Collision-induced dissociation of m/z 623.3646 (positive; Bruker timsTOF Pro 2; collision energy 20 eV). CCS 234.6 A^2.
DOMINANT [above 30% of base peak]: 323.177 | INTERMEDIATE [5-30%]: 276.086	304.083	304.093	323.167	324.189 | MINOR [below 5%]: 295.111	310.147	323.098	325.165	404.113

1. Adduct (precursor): [2M+Na]+
2. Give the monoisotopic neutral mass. 300.1871
3. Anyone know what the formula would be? C15H28N2O2S
